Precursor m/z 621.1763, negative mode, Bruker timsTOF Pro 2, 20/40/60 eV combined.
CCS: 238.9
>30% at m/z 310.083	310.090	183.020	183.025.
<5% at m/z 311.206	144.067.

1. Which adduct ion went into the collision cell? [2M-H]-
2. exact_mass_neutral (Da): 311.0924
3. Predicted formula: C15H18ClNO4
4. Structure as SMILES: O=C(O)CC1CN(C(=O)CCc2ccc(Cl)cc2)CCO1
